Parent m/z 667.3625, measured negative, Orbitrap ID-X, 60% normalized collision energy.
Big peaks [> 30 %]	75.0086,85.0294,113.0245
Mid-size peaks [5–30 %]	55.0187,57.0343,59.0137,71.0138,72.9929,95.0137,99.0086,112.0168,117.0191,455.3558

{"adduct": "[M+Cl]-", "formula": "C36H56O9", "name": "Calenduloside E", "smiles": "CC1(C)CCC2(C(=O)O)CCC3(C)C(=CCC4C5(C)CCC(OC6OC(C(=O)O)C(O)C(O)C6O)C(C)(C)C5CCC43C)C2C1", "reported_from": "Hedera taurica, Aralia elata, Hedera helix, Hedera canariensis and 10 more"}
